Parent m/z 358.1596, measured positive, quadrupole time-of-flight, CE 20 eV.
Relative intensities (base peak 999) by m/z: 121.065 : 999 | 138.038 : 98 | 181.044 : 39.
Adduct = [M+H]+
Formula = C19H23N3O2S
Precursor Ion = C19H24N3O2S+
Fragments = 181.044 C8H9N2OS+; 138.038 C7H8NS+; 121.065 C8H9O+
Groups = methoxy; urea; benzene ring; thiazole
Smiles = c1(CN(C(=O)NC(c2nccs2)C2CC2)C2CC2)ccc(OC)cc1
Name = 1-cyclopropyl-3-[cyclopropyl(1,3-thiazol-2-yl)methyl]-1-[(4-methoxyphenyl)methyl]urea
